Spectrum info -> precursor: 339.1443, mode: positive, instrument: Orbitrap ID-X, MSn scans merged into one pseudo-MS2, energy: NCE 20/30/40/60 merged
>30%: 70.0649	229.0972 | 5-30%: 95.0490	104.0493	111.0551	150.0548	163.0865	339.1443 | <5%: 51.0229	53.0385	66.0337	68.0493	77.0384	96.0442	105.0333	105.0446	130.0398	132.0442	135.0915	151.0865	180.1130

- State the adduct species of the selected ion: [M+H]+
- Molecular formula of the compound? C18H18N4O3
- In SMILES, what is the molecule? Cc1ccc(OC2CCN(C(=O)Cc3noc4ccccc34)C2)nn1
